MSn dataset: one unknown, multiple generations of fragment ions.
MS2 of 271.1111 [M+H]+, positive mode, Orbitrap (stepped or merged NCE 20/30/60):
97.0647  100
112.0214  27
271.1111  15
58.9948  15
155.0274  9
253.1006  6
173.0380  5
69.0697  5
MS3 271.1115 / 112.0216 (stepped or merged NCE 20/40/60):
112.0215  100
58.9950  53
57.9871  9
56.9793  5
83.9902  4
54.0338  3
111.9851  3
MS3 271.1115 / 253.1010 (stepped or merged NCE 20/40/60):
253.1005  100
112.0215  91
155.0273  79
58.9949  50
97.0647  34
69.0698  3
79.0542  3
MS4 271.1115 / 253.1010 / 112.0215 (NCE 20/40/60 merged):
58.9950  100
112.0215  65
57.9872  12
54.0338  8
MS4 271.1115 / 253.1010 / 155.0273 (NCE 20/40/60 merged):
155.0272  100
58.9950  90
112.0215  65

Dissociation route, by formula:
C12H19N2O3S+, minus C7H13NO3 gives C5H6NS+
C12H19N2O3S+, minus H2O gives C12H17N2O2S+, minus C7H11NO2 gives C5H6NS+
C12H19N2O3S+, minus H2O gives C12H17N2O2S+, minus C6H10O gives C6H7N2OS+
Formula: C12H18N2O3S
Smiles: CC(O)c1ncc(C(=O)NC2(C)CCOCC2)s1
